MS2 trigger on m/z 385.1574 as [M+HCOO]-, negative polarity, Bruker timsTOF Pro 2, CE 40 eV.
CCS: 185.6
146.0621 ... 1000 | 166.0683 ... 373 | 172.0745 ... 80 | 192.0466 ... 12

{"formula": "C17H22F2N2O3", "smiles": "CCN1C(=O)COC(C(=O)NCCC(C)(F)F)C1c1ccccc1", "name": "(2S,3R)-N-(3,3-difluorobutyl)-4-ethyl-5-oxo-3-phenylmorpholine-2-carboxamide"}
